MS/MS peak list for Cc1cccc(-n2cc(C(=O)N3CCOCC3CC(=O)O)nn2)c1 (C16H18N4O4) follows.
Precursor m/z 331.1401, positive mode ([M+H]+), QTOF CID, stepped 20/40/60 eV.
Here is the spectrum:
- large [over 30%]: 86.060,130.066,158.060,160.076,176.071,271.120
- medium [5 to 30%]: 91.054,144.081,158.097,186.076,215.120,331.141
CCS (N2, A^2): 178.1
